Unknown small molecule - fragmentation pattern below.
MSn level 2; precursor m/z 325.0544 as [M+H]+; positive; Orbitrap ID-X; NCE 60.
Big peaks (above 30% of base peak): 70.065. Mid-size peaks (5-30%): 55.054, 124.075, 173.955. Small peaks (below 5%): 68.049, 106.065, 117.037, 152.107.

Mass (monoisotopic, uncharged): 324.0473. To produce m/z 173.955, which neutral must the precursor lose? C9H13NO. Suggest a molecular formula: C14H17BrN2O2. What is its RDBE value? 7. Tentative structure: O=C(C1CCC1)N1CCC(Oc2ccc(Br)cn2)C1.
